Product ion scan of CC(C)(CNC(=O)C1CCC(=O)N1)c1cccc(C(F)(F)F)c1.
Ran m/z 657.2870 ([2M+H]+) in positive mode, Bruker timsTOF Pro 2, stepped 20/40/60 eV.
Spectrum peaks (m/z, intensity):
329.147 <100> C16H20F3N2O2+
289.135 <82> C16H18FN2O2+
309.141 <29> C16H19F2N2O2+
84.044 <7> C4H6NO+
178.103 <7>
229.113 <4>
218.062 <3>
657.285 <3>
241.134 <3> C15H17N2O+
261.141 <2>
269.129 <2> C16H17N2O2+
159.042 <2>
72.081 <2> C4H10N+
Ion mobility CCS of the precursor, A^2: 241.4
